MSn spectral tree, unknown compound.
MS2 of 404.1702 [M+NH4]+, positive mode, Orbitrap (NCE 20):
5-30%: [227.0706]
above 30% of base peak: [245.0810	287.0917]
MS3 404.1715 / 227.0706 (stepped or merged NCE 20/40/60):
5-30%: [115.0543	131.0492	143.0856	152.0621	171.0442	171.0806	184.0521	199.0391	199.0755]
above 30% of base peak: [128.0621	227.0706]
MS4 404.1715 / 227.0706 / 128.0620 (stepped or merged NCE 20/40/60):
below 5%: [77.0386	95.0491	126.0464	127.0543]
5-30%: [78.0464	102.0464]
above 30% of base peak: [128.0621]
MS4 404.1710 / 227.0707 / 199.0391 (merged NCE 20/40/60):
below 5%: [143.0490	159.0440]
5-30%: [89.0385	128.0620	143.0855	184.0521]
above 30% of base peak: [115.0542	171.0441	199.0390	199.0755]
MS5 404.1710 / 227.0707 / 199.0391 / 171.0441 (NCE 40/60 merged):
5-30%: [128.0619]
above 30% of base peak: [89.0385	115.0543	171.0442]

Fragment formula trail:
C21H26NO7+, minus C7H15NO4 gives C14H11O3+, minus C4H3O3 gives C10H8+
C21H26NO7+, minus C7H15NO4 gives C14H11O3+, minus C2H4 gives C12H7O3+, minus CO gives C11H7O2+
{"formula": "C21H22O7", "smiles": "CC=C(C)C(=O)OC1c2c(ccc3ccc(=O)oc23)OC(C)(C)C1OC(C)=O"}
